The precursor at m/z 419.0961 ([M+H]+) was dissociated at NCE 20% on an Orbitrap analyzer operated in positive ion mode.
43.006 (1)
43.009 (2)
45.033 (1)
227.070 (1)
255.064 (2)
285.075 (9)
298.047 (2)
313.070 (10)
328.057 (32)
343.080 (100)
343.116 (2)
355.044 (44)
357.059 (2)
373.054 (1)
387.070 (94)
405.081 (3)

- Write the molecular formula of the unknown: C20H18O10
- Losses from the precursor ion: CH4O (methanol) to 387.070
- Structural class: Phenylpropanoids and polyketides > Tannins > Hydrolyzable tannins
- Compound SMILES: COC(=O)c1cc(OC)c2c(c1-c1c(C(=O)OC)cc(OC)c3c1OCO3)OCO2
- Name: Bifendate
